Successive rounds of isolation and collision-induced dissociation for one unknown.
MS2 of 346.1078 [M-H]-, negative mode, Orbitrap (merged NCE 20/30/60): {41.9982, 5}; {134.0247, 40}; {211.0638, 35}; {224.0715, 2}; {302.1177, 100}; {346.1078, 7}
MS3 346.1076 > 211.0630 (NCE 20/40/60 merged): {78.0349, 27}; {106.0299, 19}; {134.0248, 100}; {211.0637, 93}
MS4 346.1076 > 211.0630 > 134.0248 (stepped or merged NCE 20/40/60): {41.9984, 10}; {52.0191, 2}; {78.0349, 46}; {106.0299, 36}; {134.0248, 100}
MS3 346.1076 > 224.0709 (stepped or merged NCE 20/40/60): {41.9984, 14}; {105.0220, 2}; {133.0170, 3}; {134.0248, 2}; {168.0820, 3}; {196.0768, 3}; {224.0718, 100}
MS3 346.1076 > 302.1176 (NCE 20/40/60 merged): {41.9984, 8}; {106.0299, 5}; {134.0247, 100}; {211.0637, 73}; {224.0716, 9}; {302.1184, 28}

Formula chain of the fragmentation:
C21H16NO4- -(C8H7O2)-> C13H9NO2- -(C6H5)-> C7H4NO2-
C21H16NO4- -(C7H6O2)-> C14H10NO2-
C21H16NO4- -(CO2)-> C20H16NO2-
formula: C21H17NO4
smiles: Cc1ccc(Oc2ccc(NC(=O)c3ccccc3C(=O)O)cc2)cc1
